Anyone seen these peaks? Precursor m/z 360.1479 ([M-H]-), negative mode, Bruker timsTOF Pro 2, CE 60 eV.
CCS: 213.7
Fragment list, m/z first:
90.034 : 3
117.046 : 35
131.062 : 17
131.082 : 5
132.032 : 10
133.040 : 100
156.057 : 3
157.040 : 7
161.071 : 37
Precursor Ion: C20H18N5O2-
Fragments: 161.071 C9H9N2O-, 133.040 C7H5N2O-, 117.046 C7H5N2-
Formula: C20H19N5O2
Groups: amide; benzene ring; imidazole; pyrazole
Name: 2-(3-ethyl-2-oxo-2,3-dihydro-1H-1,3-benzodiazol-1-yl)-N-[3-(1H-pyrazol-1-yl)phenyl]acetamide
Smiles: CCn1c(=O)n(CC(=O)Nc2cccc(-n3cccn3)c2)c2ccccc21
